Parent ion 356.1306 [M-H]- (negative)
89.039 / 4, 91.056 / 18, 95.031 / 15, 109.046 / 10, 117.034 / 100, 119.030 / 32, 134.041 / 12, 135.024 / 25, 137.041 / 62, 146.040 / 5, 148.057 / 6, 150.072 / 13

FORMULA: C20H20FNO4
PRECURSOR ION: C20H19FNO4-
FRAGMENTS: 137.041 C8H6FO-, 119.030 C8H4F-, 117.034 C8H5O-, 95.031 C6H4F-, 91.056 C7H7-
GROUPS: carboxylic acid, amide, benzene ring, morpholine, aryl fluoride
SMILES: CC1CN(C(=O)Cc2ccc(C(=O)O)cc2)CC(c2ccc(F)cc2)O1
NAME: 4-{2-[2-(4-fluorophenyl)-6-methylmorpholin-4-yl]-2-oxoethyl}benzoic acid
INSTRUMENT: Bruker timsTOF Pro 2
COLLISION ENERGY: 60 eV
CCS: 186.9
